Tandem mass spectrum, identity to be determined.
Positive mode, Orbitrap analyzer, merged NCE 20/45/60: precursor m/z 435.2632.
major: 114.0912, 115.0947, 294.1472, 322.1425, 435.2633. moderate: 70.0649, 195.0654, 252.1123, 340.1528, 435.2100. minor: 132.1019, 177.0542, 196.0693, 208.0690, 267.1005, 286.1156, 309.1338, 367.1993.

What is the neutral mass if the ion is [M+H]+? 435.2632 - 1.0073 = 434.2559 Da.
Considering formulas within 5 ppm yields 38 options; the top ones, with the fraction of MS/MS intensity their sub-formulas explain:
C20H39N2O6P +3.1 ppm, 68%
C25H33F3N2O +3.3 ppm, 73%
C23H30N8O +3.8 ppm, 75%
C19H35FN4O6 +4.3 ppm, 73%
Fragment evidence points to C23H30N8O; deviation +3.8 ppm, 13 rings plus double bonds.
Key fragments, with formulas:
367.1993 C18H23N8O+, loss of C5H8
322.1425 C16H16N7O+, loss of C7H15N
309.1338 C15H15N7O+, loss of C8H16N
294.1472 C15H16N7+, loss of C8H15NO
70.0649 C4H8N+, loss of C19H23N7O
To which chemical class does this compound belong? Organoheterocyclic compounds > Diazinanes > Piperazines
Result: Ribociclib | C23H30N8O | CN(C)C(=O)c1cc2cnc(Nc3ccc(N4CCNCC4)cn3)nc2n1C1CCCC1
